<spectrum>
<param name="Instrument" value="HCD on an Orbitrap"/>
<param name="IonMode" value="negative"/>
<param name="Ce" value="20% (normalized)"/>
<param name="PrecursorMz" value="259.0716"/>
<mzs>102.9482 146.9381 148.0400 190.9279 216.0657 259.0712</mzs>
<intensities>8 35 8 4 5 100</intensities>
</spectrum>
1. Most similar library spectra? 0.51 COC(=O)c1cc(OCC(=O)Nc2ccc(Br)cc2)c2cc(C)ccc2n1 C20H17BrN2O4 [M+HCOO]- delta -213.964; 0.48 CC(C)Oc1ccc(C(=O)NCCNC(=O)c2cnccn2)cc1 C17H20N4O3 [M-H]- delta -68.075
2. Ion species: [M-H]-
3. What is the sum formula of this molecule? C13H12N2O4
